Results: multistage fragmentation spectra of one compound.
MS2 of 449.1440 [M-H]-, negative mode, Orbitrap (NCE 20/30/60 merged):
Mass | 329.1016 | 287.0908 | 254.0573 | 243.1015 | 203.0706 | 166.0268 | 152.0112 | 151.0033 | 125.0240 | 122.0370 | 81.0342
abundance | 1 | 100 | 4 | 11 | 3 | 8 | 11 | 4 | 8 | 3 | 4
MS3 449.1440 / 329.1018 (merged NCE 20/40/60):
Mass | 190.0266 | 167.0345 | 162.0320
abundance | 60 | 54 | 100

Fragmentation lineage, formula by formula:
C22H25O10-, minus C4H8O4 gives C18H17O6-
Which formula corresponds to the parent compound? C22H26O10. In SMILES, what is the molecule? COc1cc(O)c(C(=O)CCc2ccc(O)cc2)c(OC2OC(CO)C(O)C(O)C2O)c1. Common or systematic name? Asebotin. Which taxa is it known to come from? Pieris japonica, Pieris floribunda, Kalmia procumbens, Kalmia polifolia and others.
